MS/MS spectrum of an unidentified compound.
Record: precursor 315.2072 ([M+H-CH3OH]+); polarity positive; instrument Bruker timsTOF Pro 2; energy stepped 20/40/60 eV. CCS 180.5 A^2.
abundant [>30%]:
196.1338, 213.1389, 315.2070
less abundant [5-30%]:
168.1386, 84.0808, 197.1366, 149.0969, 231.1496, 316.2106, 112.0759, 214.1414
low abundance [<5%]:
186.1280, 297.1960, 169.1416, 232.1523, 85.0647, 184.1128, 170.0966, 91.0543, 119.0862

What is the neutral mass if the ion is [M+H-CH3OH]+? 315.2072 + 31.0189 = 346.2261 Da.
Even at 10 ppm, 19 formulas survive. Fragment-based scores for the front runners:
C20H30N2O3 +1.4 ppm, 81%
C17H31FN2O4 -1.9 ppm, 56%
C10H28F2N8O3 +2.6 ppm, 68%
C17H34N2O3S -8.3 ppm, 61%
Best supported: C20H30N2O3, mass error +1.4 ppm, RDBE 7.
Consistent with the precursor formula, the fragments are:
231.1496 C14H19N2O+, loss of C5H8O
213.1389 C14H17N2+, loss of C5H10O2
196.1338 C11H18NO2+, loss of C8H9N
168.1386 C10H18NO+, loss of C9H9NO
149.0969 C10H13O+, loss of C9H14N2O
112.0759 C6H10NO+, loss of C13H17NO
84.0808 C5H10N+, loss of C14H17NO2; tetrahydropyridinium (piperidine type)
Fragment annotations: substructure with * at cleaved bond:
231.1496 *C(C)c1cccc(NC(=O)C2CCCN(*)C2)c1
196.1338 *C(=O)C1CCCN(C(=O)C(C)(C)C)C1
168.1386 *C1CCCN(C(=O)C(C)(C)C)C1
84.0808 *C1CCCN(*)C1
So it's COC(C)c1cccc(NC(=O)C2CCCN(C(=O)C(C)(C)C)C2)c1, which fits C20H30N2O3.
